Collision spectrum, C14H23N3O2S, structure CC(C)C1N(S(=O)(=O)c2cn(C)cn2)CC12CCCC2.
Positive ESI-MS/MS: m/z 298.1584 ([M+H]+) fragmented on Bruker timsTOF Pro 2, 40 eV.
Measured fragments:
strong (>30%): 82.053 [C4H6N2+] 83.061 [C4H7N2+] 162.034 174.034
medium (5-30%): 81.045 [C4H5N2+] 146.015 147.023
weak (<5%): 145.008 [C4H5N2O2S+] 298.159 [C14H24N3O2S+]
Ion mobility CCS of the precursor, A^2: 171.0
